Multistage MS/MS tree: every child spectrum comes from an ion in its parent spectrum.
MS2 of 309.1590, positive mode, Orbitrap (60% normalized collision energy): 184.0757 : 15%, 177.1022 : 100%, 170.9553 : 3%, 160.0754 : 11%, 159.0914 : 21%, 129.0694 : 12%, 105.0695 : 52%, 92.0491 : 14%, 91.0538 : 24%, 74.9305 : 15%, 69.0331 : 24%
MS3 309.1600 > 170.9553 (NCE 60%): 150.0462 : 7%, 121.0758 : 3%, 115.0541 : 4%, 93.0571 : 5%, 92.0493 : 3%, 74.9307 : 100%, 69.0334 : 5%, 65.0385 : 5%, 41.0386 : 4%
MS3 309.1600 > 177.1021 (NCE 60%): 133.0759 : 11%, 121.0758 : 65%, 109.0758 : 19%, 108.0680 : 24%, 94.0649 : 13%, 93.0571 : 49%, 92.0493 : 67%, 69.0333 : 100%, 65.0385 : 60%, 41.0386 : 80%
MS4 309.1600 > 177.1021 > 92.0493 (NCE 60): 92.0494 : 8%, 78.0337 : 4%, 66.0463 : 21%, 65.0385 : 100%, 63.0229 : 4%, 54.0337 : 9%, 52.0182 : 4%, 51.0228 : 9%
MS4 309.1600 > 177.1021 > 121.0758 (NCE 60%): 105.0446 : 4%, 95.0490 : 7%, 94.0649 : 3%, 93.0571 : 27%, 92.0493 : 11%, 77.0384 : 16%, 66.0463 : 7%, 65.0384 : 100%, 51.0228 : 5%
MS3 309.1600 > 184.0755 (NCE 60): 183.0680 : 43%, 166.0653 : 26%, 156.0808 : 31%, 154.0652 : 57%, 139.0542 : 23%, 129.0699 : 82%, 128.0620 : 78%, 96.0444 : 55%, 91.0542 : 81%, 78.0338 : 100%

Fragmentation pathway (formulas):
C19H21N2O2+ -(C9H8O)-> C10H13N2O+ -(C4H7NO)-> C6H6N+
C19H21N2O2+ -(C9H8O)-> C10H13N2O+ -(C3H4O)-> C7H9N2+
C19H21N2O2+ -(C7H11NO)-> C12H10NO+
1. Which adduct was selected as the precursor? [M+H]+
2. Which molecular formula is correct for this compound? C19H20N2O2
3. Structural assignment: O=C(CCc1ccccc1)Nc1cccc(N2CCCC2=O)c1
